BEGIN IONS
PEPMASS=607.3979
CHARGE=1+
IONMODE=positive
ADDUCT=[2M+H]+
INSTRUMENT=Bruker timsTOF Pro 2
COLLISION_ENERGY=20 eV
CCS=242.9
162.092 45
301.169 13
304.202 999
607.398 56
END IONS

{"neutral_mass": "303.1947", "formula": "C17H25N3O2", "fragments": "304.202 C17H26N3O2+, 162.092 C10H12NO+", "smiles": "CCNC(=O)c1ccc(CNC(=O)C2(N)CCCCC2)cc1"}
